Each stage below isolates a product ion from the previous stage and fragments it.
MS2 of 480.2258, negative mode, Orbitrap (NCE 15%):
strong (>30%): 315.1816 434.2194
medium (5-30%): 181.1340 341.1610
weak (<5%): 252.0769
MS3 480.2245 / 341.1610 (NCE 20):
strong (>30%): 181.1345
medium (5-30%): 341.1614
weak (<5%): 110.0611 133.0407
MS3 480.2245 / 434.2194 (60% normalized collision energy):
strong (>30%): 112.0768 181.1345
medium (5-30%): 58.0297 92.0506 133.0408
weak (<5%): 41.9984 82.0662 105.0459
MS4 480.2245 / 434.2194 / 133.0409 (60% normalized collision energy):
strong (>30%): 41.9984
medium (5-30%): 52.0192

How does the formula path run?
C25H30N5O5-, minus C7H9NO2 gives C18H21N4O3-
C25H30N5O5-, minus CH2O2 gives C24H28N5O3-, minus C17H23N3O2 gives C7H5N2O-
Adduct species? [M+HCOO]-
What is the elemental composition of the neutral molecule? C24H29N5O3
Substance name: N3-(CYCLOPROPYLMETHYL)-N1-{4-[(PHENYLCARBAMOYL)AMINO]PHENYL}PIPERIDINE-1,3-DICARBOXAMIDE
Structure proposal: O=C(Nc1ccccc1)Nc1ccc(NC(=O)N2CCCC(C(=O)NCC3CC3)C2)cc1
